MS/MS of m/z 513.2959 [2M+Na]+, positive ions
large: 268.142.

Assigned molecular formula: C14H19N3O
Instrument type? Bruker timsTOF Pro 2
Energy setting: 20/40 eV combined
Collision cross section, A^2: 241.2
